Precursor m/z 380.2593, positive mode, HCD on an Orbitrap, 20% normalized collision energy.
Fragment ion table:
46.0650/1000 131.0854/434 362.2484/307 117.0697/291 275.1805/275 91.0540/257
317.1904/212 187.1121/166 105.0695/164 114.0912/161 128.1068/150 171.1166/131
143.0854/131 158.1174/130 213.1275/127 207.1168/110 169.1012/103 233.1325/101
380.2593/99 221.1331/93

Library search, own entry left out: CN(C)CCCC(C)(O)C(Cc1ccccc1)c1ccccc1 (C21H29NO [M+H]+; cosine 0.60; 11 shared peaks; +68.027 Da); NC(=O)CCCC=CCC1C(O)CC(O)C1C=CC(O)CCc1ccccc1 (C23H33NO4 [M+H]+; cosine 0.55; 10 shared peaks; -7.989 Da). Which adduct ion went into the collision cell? [M+H-2H2O]+. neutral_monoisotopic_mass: 415.2723. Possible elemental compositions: C20H40F3NO2S (-0.1 ppm), C25H37NO4 (+2.2 ppm), C20H38ClN5O2 (+4.2 ppm); 17 CHNOPSFCl formulas within 5 ppm. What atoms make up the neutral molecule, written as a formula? C25H37NO4. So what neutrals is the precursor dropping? H2O (water) to 362.2484. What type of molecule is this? Fatty Acyls / Eicosanoids. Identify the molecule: Bimatoprost. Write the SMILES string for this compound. C(CC=CCC1C(O)CC(O)C1C=CC(O)CCc1ccccc1)CC(=O)NCC.
